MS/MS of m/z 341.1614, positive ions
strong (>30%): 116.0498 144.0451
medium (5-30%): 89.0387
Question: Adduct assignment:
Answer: [M+H]+
Question: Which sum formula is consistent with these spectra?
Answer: C18H20N4O3
Question: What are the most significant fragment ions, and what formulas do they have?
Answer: 144.0451 C9H6NO+; 116.0498 C8H6N+; 89.0387 C7H5+
Question: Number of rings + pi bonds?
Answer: 11
Question: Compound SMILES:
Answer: Cc1noc(C(NC(=O)c2ccc(C#N)cc2C)C2CCOCC2)n1
Question: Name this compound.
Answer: 4-cyano-2-methyl-N-[(3-methyl-1,2,4-oxadiazol-5-yl)(oxan-4-yl)methyl]benzamide
Question: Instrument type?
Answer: Bruker timsTOF Pro 2
Question: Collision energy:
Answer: 40 eV
Question: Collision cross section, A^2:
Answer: 185.4
